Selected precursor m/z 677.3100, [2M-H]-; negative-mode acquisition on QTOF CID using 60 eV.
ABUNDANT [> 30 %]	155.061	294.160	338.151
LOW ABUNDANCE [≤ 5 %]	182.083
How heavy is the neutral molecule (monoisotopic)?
339.1583
Which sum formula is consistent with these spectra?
C19H21N3O3
2D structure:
O=C(O)CCC1CCCCN1C(=O)c1cnc(-c2ccccc2)nc1
Identified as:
3-[1-(2-phenylpyrimidine-5-carbonyl)piperidin-2-yl]propanoic acid
